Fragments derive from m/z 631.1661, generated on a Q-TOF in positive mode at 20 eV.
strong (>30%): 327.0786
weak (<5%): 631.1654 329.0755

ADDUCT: [2M+Na]+
NEUTRAL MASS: 304.0882
FORMULA: C15H16N2O3S
